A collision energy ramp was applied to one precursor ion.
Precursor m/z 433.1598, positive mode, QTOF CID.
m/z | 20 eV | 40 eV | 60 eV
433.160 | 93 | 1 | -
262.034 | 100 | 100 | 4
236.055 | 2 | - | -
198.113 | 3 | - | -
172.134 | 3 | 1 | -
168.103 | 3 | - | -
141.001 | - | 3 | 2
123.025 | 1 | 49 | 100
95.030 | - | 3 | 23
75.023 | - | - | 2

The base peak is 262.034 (C13H9FNO2S+) when the collision energy is low and 123.025 (C7H4FO+) when it is high.
1. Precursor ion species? [M+H]+
2. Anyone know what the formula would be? C22H25FN2O4S
3. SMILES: Cc1cc(NC(=O)c2cccc(F)c2)sc1C(=O)N1CC(C)OC2(CCOCC2)C1
